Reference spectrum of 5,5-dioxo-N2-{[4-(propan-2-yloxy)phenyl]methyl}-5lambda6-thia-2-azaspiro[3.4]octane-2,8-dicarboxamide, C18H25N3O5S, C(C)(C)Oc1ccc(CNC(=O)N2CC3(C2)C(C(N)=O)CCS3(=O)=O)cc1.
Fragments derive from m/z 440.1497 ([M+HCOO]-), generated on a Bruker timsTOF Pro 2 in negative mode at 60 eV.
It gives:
90.9855 [999]
203.0488 [729]
160.0431 [497]
63.9613 [222]
139.0871 [147]
64.9699 [144]
153.0659 [128]
82.0292 [120]
122.0605 [109]
120.0461 [86]
137.0710 [79]
111.0560 [72]
110.0597 [67]
135.0568 [60]
114.0016 [44]
106.0304 [41]
86.0602 [40]
109.0535 [40]
118.0293 [35]
109.0388 [29]
